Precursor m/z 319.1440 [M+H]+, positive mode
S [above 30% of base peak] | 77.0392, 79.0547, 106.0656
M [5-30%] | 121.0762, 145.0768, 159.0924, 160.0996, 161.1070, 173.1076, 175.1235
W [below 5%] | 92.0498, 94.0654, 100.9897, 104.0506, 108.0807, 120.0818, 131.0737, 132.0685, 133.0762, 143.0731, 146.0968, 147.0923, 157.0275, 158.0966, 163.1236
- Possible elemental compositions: C13H23F4O2P (-1.4 ppm), C15H19ClN6 (+2.4 ppm), C9H20F2N4O6 (+5.1 ppm), C18H17F3N2 (+7.4 ppm); 46 CHNOPSFCl formulas within 10 ppm
- Give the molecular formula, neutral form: C15H19ClN6
- Structure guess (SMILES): n1cnc(N)c(Cl)c1NCc1ccc(C)nc1N1CCCC1
- Instrument: Bruker timsTOF Pro 2
- Which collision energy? 60 eV
